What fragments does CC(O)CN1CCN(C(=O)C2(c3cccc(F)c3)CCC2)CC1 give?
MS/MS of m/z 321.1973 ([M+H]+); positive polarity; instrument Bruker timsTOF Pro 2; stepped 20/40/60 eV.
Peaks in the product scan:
<MZ>101.039 109.045 121.045 127.123 128.062 129.070 133.045 134.053 147.061 149.077 278.156 321.198</MZ>
<relInt>7 80 23 6 3 9 3 11 7 100 4 97</relInt>
